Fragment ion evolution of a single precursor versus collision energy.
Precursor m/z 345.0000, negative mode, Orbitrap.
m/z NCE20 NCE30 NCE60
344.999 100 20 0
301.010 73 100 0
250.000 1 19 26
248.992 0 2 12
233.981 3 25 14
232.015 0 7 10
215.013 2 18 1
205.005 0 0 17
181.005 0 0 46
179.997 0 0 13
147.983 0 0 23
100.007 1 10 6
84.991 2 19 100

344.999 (C12H5ClF3N4O3-) is most intense at low collision energy but is overtaken by 84.991 (CF3O-) at high collision energy.
Precursor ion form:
[M-H]-
Q: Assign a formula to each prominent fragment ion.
301.010 C11H5ClF3N4O-; 233.981 C8H2ClF3N2O-; 215.013 C10H4ClN4-; 147.983 C7HClN2-; 84.991 CF3O-
Give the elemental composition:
C12H6ClF3N4O3
Annotated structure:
O=C(O)c1cnn(-c2nc3cc(OC(F)(F)F)c(Cl)cc3[nH]2)c1
